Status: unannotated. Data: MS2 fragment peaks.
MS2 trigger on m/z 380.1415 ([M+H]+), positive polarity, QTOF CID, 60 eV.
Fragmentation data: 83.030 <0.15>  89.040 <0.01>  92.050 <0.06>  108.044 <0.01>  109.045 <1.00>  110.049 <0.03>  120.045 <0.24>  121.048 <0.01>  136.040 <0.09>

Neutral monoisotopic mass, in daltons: 379.1332
Proposed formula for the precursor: C21H19FN3O3+
Annotation, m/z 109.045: C7H6F+
What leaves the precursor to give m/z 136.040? C14H13FN2O
Determine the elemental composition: C21H18FN3O3
Putative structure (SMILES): Cc1cc(=O)[nH]cc1C(=O)Nc1ccc(C(=O)NCc2ccc(F)cc2)cc1
